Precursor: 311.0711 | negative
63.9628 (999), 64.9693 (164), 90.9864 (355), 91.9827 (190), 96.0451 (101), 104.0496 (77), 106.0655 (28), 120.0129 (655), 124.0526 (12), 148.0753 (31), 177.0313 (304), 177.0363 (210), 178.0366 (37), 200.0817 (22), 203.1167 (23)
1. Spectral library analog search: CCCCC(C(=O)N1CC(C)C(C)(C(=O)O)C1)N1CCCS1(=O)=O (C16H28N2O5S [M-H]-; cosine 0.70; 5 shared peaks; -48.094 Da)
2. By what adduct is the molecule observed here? [M-H]-
3. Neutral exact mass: 312.0780
4. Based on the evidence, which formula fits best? C13H16N2O5S
5. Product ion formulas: 148.0753 C9H10NO-; 120.0129 C3H6NO2S-; 104.0496 C7H6N-; 96.0451 C5H6NO-; 91.9827 CH2NO2S-; 90.9864 C2H3O2S-; 63.9628 O2S-
6. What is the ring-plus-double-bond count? 7
7. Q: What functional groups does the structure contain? carboxylic acid; amide; sulfonamide; benzene ring
8. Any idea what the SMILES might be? O=C(CN1CCCS1(=O)=O)NCc1ccc(C(=O)O)cc1
9. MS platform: Bruker timsTOF Pro 2
10. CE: 40 eV
11. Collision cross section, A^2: 168.1
